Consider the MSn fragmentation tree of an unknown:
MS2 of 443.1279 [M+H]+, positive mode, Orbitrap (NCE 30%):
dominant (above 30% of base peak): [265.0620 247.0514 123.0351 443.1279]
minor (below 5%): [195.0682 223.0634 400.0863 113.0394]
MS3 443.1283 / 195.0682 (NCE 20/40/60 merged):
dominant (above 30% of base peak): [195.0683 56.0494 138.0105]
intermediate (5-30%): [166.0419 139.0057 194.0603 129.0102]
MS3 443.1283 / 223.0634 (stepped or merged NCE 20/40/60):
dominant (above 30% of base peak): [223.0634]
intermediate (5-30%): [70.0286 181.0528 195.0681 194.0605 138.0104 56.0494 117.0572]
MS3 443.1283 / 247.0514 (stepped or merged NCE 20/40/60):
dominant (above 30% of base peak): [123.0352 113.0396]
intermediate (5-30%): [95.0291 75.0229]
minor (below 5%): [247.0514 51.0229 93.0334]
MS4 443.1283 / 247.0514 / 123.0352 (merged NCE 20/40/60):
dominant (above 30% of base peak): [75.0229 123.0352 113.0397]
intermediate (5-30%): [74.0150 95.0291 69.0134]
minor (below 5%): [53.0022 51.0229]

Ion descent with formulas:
C22H21ClFN4O3+, minus C12H9FN2O3 gives C10H12ClN2+
C22H21ClFN4O3+, minus C11H9FN2O2 gives C11H12ClN2O+
C22H21ClFN4O3+, minus C10H13ClN2 gives C12H8FN2O3+
Question: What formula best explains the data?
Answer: C22H20ClFN4O3
Question: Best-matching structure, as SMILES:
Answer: COc1cc(=O)n(-c2ccc(F)cc2)nc1C(=O)N1CCN(c2cccc(Cl)c2)CC1
